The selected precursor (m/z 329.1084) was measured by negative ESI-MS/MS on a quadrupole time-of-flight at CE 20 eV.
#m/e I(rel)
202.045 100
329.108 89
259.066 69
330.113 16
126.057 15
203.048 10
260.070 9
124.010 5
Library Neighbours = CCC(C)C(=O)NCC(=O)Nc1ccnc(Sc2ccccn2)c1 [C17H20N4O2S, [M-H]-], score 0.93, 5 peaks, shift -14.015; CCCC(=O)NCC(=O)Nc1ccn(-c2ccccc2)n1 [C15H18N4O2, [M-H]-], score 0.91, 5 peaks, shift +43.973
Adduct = [M-H]-
Formula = C16H18N4O2S
Smiles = CCCC(=O)NCC(=O)Nc1ccnc(Sc2ccccn2)c1
